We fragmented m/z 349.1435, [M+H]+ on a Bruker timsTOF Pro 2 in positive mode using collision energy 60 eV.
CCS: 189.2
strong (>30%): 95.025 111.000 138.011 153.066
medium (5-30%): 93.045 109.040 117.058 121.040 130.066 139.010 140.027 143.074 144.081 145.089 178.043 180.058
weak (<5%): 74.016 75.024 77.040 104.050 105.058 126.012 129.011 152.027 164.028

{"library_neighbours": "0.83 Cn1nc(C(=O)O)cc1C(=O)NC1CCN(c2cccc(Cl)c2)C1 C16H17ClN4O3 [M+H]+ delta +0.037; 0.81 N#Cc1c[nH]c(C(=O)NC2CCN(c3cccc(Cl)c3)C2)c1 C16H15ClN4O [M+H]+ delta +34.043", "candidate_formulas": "C17H21ClN4O2 (+2.6 ppm), C10H23F2N4O5P (-3.4 ppm), C12H22Cl2N8 (+5.1 ppm), C9H22F2N6O4S (-8.4 ppm), C22H21ClN2 (-8.9 ppm); 82 CHNOPSFCl formulas within 10 ppm", "formula": "C17H21ClN4O2", "smiles": "c1cc(Cl)ccc1N1CCC(NC(=O)c2ccn(CCOC)n2)C1", "name": "N-[1-(4-chlorophenyl)pyrrolidin-3-yl]-1-(2-methoxyethyl)-1H-pyrazole-3-carboxamide"}
